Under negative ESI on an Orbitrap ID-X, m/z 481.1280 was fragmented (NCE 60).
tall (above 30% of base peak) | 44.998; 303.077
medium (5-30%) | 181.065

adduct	[M+HCOO]-
formula	C22H25ClO7
smiles	CCOc1ccc(Cc2cc(C34OCC(CO)(O3)C(O)C(O)C4O)ccc2Cl)cc1
name	Ertugliflozin
